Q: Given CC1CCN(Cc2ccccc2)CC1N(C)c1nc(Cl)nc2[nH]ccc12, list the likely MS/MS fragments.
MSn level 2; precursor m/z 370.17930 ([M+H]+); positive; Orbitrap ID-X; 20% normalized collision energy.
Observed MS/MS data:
strong (>30%): 370.17863 [C20H25ClN5+]
medium (5-30%): 188.14333 [C13H18N+]
